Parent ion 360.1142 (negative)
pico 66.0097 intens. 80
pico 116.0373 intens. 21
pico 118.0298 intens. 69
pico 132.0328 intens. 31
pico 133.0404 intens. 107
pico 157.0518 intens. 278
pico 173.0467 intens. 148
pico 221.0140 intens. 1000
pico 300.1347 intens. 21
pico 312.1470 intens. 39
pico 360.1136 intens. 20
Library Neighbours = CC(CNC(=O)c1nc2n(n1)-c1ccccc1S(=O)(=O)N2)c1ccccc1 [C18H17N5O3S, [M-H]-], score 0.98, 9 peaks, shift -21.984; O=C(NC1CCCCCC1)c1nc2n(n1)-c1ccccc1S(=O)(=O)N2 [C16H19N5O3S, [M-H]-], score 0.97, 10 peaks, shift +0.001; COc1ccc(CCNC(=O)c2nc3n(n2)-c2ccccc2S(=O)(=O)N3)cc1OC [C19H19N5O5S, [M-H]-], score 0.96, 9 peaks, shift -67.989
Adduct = [M-H]-
Neutral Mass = 361.1209
Formula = C16H19N5O3S
Fragments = 221.0140 C8H5N4O2S-, 173.0467 C8H5N4O-, 157.0518 C8H5N4-, 132.0328 C5H2N5-, 66.0097 C2N3-
Groups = amide, sulfonamide, benzene ring
Smiles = CC1CCC(NC(=O)c2nc3n(n2)-c2ccccc2S(=O)(=O)N3)CC1
Instrument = Bruker timsTOF Pro 2
Collision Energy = 40 eV
Ccs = 192.0
